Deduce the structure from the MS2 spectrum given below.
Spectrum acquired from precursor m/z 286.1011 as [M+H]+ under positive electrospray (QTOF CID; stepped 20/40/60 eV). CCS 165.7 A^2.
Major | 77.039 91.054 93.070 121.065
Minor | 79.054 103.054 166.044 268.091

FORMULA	C15H15N3OS
SMILES	C(Sc1nnc(C)c(C)c1C#N)c1ccc(CO)cc1
